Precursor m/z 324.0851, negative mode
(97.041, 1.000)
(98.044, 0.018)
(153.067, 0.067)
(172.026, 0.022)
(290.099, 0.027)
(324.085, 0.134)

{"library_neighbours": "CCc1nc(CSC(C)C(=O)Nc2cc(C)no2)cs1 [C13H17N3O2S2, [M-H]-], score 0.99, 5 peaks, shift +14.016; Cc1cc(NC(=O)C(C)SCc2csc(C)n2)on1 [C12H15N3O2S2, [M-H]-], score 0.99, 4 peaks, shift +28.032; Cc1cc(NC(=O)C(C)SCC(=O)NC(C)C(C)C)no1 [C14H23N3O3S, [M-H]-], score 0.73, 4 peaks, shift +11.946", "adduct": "[M-H]-", "neutral_mass": "325.0919", "candidate_formulas": "C8H18F3N3O5S (+1.4 ppm), C14H19N3O2S2 (+1.6 ppm), C9H20ClF3N3O2P (-3.1 ppm), C10H19ClF3NO5 (+6.1 ppm), C8H19ClF3N5OS (-8.4 ppm); 62 CHNOPSFCl formulas within 10 ppm", "formula": "C14H19N3O2S2", "precursor_ion": "C14H18N3O2S2-", "fragments": "153.067 C7H9N2O2-; 97.041 C4H5N2O-", "smiles": "C(SC(C)C(=O)Nc1cc(C)no1)c1csc(C(C)C)n1", "name": "N-(3-methyl-1,2-oxazol-5-yl)-2-({[2-(propan-2-yl)-1,3-thiazol-4-yl]methyl}sulfanyl)propanamide", "instrument": "Bruker timsTOF Pro 2", "collision_energy": "stepped 20/40/60 eV", "ccs": "181.2"}
